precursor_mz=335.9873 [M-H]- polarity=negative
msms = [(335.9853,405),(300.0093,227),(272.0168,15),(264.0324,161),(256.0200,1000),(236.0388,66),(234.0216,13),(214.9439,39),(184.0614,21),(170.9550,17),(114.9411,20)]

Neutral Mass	336.9942
Candidate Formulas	C12H13Cl2NO4S (+1.0 ppm), C10H12ClN3O4S2 (-3.6 ppm), C11H4FN5O5S (+8.5 ppm); 100 CHNOPSFCl formulas within 10 ppm
Formula	C12H13Cl2NO4S
Fragments	300.0093 C12H11ClNO4S-, 264.0324 C12H10NO4S-, 256.0200 C11H11ClNO2S-, 236.0388 C11H10NO3S-, 214.9439 C7H2ClNO3S-
Smiles	O=C(O)CN(C(=O)c1cc(Cl)sc1Cl)C1CCOCC1
Instrument	Bruker timsTOF Pro 2
Collision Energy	20 eV
Ccs	184.5
